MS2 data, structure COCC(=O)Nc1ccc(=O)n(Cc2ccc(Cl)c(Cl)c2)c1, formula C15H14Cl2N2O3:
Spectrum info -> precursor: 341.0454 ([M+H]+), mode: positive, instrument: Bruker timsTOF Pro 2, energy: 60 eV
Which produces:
Peak m/z   norm. int.
---------------------
72.984     3
89.039     18
99.000     8
123.000    47
124.008    20
132.961    8
158.977    100
CCS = 181.1
